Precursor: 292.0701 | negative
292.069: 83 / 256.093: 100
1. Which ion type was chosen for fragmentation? [M+Cl]-
2. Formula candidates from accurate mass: C13H20ClNS (+0.8 ppm), C10H15N3O5 (-1.8 ppm), C6H11F4N7 (-2.0 ppm); 8 CHNOPSFCl formulas within 5 ppm
3. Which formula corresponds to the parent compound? C10H15N3O5
4. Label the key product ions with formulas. 256.093 C10H14N3O5-
5. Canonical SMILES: Cc1cn(C2OC(CO)C(O)C2O)c(=O)nc1N
6. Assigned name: 5-Methylcytidine
7. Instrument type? Orbitrap ID-X
8. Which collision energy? NCE 15%
